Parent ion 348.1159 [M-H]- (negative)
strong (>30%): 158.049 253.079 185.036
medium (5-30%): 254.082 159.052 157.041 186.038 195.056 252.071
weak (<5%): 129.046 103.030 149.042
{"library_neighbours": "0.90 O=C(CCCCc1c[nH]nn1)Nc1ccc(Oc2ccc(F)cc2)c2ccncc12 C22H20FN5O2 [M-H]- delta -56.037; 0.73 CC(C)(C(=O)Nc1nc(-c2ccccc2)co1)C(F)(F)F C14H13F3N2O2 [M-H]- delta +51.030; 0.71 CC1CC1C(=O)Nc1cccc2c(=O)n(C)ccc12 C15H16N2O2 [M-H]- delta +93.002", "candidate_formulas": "C20H16FN3O2 (+1.5 ppm), C9H24FN5O4S2 (-6.3 ppm), C12H23ClF3N3OS (+8.4 ppm), C10H20ClN9OS (+9.1 ppm); 78 CHNOPSFCl formulas within 10 ppm", "formula": "C20H16FN3O2", "fragments": "253.079 C15H10FN2O-; 195.056 C12H7N2O-; 185.036 C10H5N2O2-; 158.049 C9H6N2O-; 157.041 C9H5N2O-", "smiles": "N#CCCCC(=O)Nc1ccc(Oc2ccc(F)cc2)c2ccncc12", "instrument": "Bruker timsTOF Pro 2", "collision_energy": "40 eV", "ccs": "188.7"}
